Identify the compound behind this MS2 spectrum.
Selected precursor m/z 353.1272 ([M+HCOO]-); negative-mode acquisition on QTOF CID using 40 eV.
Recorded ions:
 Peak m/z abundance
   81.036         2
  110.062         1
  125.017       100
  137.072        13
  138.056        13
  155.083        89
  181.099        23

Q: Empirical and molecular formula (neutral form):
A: C16H21ClN2O2
Q: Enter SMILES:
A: CC(Cc1ccccc1Cl)NC(=O)CNC(=O)C1CC1C
